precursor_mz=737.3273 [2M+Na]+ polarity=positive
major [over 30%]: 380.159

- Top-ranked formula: C19H23N3O4
- Main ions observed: 380.159 C19H23N3NaO4+
- MS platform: Bruker timsTOF Pro 2
- CE: 40 eV
- CCS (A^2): 282.9
